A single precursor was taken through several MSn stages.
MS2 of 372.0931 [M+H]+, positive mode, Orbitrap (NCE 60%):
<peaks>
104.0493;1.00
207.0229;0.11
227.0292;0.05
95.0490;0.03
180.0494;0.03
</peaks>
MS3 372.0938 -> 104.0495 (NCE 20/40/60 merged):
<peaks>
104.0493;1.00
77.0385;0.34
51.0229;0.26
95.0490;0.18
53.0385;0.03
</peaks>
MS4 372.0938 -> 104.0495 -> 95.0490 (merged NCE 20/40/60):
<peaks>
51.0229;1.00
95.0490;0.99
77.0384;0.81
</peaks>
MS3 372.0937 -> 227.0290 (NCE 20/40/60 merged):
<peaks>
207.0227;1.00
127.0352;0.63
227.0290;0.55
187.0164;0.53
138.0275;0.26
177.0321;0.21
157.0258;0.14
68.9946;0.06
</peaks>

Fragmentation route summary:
C17H12F6N3+ -(C10H6F6N2)-> C7H6N+
Which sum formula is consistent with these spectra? C17H11F6N3. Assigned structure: FC(F)(F)C1(C(F)(F)F)N=C(c2ccccc2)NC(c2ccccc2)=N1.
